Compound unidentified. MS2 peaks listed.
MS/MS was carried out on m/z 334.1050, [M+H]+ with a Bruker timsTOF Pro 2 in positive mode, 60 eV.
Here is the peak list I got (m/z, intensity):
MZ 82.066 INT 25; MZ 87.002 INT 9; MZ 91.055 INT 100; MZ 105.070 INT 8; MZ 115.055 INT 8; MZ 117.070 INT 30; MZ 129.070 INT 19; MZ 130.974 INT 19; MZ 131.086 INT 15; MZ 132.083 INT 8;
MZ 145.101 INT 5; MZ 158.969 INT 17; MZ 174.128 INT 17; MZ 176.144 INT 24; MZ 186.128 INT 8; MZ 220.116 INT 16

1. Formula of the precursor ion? C16H20N3OS2+
2. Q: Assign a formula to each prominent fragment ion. 176.144 C12H18N+, 174.128 C12H16N+, 158.969 C4H3N2OS2+, 130.974 C3H3N2S2+, 129.070 C10H9+, 117.070 C9H9+, 91.055 C7H7+, 82.066 C5H8N+
3. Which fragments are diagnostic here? 91.055 = benzyl/tropylium
4. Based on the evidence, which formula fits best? C16H19N3OS2
5. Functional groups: amide, thioether, benzene ring, piperidine
6. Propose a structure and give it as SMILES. O=C(CSc1nncs1)N1CCC(Cc2ccccc2)CC1
